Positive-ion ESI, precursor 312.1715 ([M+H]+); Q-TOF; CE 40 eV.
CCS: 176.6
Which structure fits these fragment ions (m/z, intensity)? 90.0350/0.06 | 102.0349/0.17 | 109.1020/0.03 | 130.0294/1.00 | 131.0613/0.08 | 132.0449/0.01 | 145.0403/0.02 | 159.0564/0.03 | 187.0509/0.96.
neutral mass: 311.1634
precursor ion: C18H22N3O2+
fragments: 187.0509 C10H7N2O2+; 131.0613 C8H7N2+; 130.0294 C8H4NO+; 102.0349 C7H4N+; 90.0350 C6H4N+
formula: C18H21N3O2
rdbe: 10
groups: amide; benzene ring
smiles: Cc1noc(-c2ccccc2C(=O)NC2CC23CCCCC3)n1
name: 2-(3-methyl-1,2,4-oxadiazol-5-yl)-N-{spiro[2.5]octan-1-yl}benzamide
